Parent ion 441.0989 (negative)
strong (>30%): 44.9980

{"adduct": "[M+HCOO]-", "neutral_mass": "396.1007", "formula": "C19H22Cl2N2O3", "rdbe": "9", "smiles": "C1(C2CCOCC2)CN(C(=O)C2CC(=O)N(c3cc(Cl)cc(Cl)c3)C2)C1", "instrument": "Orbitrap ID-X", "collision_energy": "NCE 15%"}
